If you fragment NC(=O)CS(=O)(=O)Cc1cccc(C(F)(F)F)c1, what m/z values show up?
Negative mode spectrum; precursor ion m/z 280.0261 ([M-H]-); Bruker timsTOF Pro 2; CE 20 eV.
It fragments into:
INTENSE (30-100%): 120.984 [C2H3NO3S-]	280.027 [C10H9F3NO3S-]	173.058	216.064 | MODERATE (5-30%): 153.052	237.021 [C9H8F3O2S-] | FAINT (0-5%): 199.037	196.057
CCS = 153.9
